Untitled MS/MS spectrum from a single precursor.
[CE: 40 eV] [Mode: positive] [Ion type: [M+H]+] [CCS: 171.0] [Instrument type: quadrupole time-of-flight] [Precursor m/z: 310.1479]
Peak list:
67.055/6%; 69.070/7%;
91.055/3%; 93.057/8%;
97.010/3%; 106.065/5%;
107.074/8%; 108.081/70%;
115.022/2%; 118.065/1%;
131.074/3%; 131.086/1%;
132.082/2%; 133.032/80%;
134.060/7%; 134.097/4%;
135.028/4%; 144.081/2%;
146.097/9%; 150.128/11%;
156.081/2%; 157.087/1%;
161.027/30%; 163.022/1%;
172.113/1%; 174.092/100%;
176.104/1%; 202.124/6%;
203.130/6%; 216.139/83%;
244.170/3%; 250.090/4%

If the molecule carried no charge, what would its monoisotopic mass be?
309.1399
Formula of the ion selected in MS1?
C16H24NO3S+
Annotate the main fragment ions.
216.139 C14H18NO+, 174.092 C11H12NO+, 161.027 C6H9O3S+, 150.128 C10H16N+, 146.097 C10H12N+, 133.032 C5H9O2S+, 108.081 C7H10N+, 107.074 C7H9N+
Assignment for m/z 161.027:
C6H9O3S+
Determine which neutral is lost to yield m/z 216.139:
C2H6O2S
Determine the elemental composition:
C16H23NO3S
DBE:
6
Functional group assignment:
amide; benzene ring
Structure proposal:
Cc1ccc(N(C(=O)CC2CCS(=O)(=O)C2)C(C)C)cc1
